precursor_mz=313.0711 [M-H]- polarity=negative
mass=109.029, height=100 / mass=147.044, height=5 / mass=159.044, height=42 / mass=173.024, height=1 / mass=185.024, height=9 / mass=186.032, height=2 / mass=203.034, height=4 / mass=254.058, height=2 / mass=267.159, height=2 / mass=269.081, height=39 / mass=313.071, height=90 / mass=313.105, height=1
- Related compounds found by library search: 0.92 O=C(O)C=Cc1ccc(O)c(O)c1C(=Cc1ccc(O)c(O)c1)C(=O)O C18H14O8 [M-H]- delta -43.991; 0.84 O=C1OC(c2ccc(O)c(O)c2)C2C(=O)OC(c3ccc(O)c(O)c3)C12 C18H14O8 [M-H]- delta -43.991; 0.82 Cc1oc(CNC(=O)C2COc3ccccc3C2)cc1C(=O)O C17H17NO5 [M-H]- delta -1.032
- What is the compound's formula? C17H14O6
- Which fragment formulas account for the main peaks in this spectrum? 269.081 C16H13O4-, 159.044 C10H7O2-, 109.029 C6H5O2-
- Classification: Stilbenes
- Molecular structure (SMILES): O=C(O)C=Cc1ccc(O)c(O)c1C=Cc1ccc(O)c(O)c1
- Identified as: salvianolic acid F
- In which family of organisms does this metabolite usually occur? Lamiaceae
- Instrument: Orbitrap ID-X
- Which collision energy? NCE 20
